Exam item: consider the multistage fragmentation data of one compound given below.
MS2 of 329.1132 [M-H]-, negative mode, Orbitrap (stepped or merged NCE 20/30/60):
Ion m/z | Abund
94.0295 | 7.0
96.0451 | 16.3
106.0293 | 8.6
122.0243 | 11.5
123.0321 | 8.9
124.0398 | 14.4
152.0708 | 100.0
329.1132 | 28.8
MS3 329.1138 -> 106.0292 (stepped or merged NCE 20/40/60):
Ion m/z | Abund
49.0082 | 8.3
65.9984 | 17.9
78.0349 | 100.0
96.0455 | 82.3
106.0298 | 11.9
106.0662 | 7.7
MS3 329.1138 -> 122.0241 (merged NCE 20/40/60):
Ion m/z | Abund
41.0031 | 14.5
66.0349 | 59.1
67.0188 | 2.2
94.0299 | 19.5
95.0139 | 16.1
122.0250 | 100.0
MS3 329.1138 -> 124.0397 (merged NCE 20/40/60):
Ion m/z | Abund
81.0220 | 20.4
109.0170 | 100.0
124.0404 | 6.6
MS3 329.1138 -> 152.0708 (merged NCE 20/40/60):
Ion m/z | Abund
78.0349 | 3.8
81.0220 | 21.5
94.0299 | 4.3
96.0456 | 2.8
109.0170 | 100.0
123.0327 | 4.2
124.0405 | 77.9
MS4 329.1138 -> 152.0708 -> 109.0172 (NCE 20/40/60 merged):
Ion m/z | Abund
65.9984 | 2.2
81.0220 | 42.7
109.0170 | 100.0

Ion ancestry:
C17H17N2O5- -(C11H13NO4)-> C6H4NO-
C17H17N2O5- -(C11H13NO3)-> C6H4NO2-
C17H17N2O5- -(C11H11NO3)-> C6H6NO2-
C17H17N2O5- -(C9H7NO3)-> C8H10NO2- -(C3H7)-> C5H3NO2-
Molecular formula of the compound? C17H18N2O5. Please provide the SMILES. c12cc(CNC(=O)c3cc(=O)c(OCC)cn3C)ccc1OCO2.
